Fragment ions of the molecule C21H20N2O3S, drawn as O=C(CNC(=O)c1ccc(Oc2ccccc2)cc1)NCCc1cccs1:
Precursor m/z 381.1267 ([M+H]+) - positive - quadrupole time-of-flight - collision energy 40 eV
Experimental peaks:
over 30%	197.060 [C13H9O2+]
5 to 30%	141.070 [C11H9+],111.027 [C6H7S+]
